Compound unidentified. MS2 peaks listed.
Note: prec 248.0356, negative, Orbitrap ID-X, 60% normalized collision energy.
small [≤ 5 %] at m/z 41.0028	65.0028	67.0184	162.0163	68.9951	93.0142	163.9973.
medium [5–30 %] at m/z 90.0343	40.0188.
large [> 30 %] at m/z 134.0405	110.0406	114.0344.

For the [M-H]- case the neutral comes to 248.0356 + 1.0073 = 249.0429 Da.
Accurate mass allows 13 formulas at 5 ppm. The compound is C12H8FNO4 (-3.5 ppm, 9 rings plus double bonds).
Working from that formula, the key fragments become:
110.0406 C6H5FN-, loss of C6H2O4
90.0343 C6H4N-, loss of C6H3FO4
67.0184 C4H3O-, loss of C8H4FNO3
65.0028 C4HO-, loss of C8H6FNO3
In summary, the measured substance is O=C(O)c1coc(C(=O)Nc2cccc(F)c2)c1, of composition C12H8FNO4.
